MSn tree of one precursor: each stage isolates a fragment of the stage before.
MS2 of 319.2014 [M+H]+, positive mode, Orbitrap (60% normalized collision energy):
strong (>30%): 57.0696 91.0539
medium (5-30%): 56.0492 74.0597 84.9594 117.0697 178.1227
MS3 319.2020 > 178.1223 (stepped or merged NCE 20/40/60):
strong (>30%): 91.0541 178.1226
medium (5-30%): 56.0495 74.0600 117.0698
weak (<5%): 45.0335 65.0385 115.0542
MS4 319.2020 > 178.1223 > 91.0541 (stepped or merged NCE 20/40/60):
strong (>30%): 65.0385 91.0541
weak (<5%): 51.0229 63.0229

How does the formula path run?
C18H27N2O3+ -(C7H11NO2)-> C11H16NO+ -(C4H9NO)-> C7H7+
{"formula": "C18H26N2O3", "smiles": "C(C)(C)(C)C(=O)NCC(=O)N1CCOC(Cc2ccccc2)C1"}
